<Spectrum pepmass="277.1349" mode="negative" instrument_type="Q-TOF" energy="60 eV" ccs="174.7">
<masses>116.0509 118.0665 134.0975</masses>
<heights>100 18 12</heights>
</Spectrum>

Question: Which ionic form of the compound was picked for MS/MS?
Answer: [M-H]-
Question: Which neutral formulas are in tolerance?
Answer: C18H18N2O (+0.9 ppm), C16H23O2P (-5.0 ppm), C14H24ClFO2 (-9.7 ppm); 16 CHNOPSFCl formulas within 10 ppm
Question: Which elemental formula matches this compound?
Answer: C18H18N2O
Question: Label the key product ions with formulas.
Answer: 134.0975 C9H12N-, 118.0665 C8H8N-, 116.0509 C8H6N-
Question: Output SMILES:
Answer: c1cc(NC(=O)c2c[nH]c3ccccc23)ccc1C(C)C
